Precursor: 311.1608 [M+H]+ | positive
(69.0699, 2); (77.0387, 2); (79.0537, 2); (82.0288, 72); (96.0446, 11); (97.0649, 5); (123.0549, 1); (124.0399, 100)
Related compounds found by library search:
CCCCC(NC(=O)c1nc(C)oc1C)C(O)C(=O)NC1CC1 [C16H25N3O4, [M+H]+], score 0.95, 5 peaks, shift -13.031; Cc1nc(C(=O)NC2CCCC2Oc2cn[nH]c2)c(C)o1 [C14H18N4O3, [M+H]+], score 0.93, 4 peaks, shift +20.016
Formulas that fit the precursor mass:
C15H22N2O5 (+2.1 ppm), C8H20ClFN10 (-3.1 ppm), C10H20F2N6O3 (-9.6 ppm); 29 CHNOPSFCl formulas within 10 ppm
Formula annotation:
C15H22N2O5
Composition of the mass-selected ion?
C15H23N2O5+
Product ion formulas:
124.0399 C6H6NO2+; 97.0649 C6H9O+; 96.0446 C5H6NO+; 82.0288 C4H4NO+
In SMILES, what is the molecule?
CCOC(=O)C(NC(=O)c1nc(C)oc1C)C1CCOCC1
Instrument:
Bruker timsTOF Pro 2
Collision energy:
60 eV
Collision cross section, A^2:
172.9
